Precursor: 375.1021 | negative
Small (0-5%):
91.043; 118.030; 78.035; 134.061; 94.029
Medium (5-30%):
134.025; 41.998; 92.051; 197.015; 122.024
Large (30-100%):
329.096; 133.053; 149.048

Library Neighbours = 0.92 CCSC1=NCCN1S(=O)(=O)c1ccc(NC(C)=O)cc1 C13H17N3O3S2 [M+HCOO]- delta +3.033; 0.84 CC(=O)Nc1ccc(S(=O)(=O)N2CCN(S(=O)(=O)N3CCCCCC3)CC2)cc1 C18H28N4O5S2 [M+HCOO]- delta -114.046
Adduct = [M+HCOO]-
Formula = C17H18N2O3S
Rdbe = 10
Groups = amide, sulfonamide, benzene ring
Smiles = CC(=O)Nc1ccc(S(=O)(=O)N2CCc3ccccc3C2)cc1
Instrument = Orbitrap ID-X, MSn scans merged into one pseudo-MS2
Collision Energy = NCE 15/20/40/60 merged
